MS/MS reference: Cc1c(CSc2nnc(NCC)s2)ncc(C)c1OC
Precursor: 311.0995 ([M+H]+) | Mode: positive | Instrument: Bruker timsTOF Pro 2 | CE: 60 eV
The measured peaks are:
77.039 188
91.055 121
93.070 97
106.065 48
108.081 88
118.065 55
120.081 135
121.088 74
122.097 68
136.076 219
138.038 45
148.076 60
150.092 87
166.032 999
180.048 54
182.064 238
Ion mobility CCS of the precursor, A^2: 171.2
